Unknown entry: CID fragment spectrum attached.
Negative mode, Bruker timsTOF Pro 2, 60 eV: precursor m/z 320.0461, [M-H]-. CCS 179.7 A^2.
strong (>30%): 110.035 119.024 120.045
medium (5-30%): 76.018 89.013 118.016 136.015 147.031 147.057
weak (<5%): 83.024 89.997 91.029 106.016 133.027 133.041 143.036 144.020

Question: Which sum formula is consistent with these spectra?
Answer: C12H11N5O4S
Question: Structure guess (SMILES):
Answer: CCc1noc2ncc(S(=O)(=O)Nc3ccc(O)nn3)cc12
